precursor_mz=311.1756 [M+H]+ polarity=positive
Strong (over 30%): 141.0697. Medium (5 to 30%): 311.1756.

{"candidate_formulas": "C10H24FN6O2P (+0.3 ppm), C19H22N2O2 (+0.6 ppm), C9H20F2N8O2 (+1.9 ppm), C13H28Cl2N4 (-2.5 ppm); 13 CHNOPSFCl formulas within 5 ppm", "formula": "C19H22N2O2", "precursor_ion": "C19H23N2O2+", "fragments": "141.0697 C11H9+", "name": "N-cyclopropyl-4-[(naphthalen-1-yl)methyl]morpholine-2-carboxamide", "smiles": "O=C(NC1CC1)C1CN(Cc2cccc3ccccc23)CCO1", "instrument": "Orbitrap ID-X", "collision_energy": "20% (normalized)"}
